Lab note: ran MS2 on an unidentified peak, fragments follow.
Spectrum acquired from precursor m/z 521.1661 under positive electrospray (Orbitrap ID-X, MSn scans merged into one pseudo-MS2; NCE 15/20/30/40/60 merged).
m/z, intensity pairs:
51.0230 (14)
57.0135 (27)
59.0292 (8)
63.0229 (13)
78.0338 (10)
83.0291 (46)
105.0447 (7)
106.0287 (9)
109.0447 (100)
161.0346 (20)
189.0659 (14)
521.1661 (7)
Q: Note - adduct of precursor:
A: [M+H]+
Q: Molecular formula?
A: C27H25FN4O4S
Q: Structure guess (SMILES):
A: C(c1cnc(OCC)nc1)c1cn(-c2ccc(C(=O)OCC)cc2)c(SCc2ccc(F)cc2)nc1=O
